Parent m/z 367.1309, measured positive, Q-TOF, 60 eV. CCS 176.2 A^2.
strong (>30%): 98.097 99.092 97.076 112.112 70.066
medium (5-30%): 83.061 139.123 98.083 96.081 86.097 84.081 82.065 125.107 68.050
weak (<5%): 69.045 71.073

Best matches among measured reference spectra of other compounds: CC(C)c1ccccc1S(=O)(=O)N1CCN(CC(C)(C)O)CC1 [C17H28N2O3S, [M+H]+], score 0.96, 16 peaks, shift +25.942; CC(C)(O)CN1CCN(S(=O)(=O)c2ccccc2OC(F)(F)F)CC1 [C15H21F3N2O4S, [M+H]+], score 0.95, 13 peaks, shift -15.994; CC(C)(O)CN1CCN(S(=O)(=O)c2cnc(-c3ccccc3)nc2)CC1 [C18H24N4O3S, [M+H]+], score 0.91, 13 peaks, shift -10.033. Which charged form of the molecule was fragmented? [M+H]+. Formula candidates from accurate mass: C15H21F3N2O3S (+3.1 ppm), C20H18N2O5 (+5.6 ppm), C10H24F2N4O4S2 (+8.0 ppm), C10H20ClFN10S (-8.0 ppm); 113 CHNOPSFCl formulas within 10 ppm. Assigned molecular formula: C15H21F3N2O3S. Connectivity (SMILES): CC(C)(O)CN1CCN(S(=O)(=O)c2ccccc2C(F)(F)F)CC1. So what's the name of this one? 2-methyl-1-{4-[2-(trifluoromethyl)benzenesulfonyl]piperazin-1-yl}propan-2-ol.
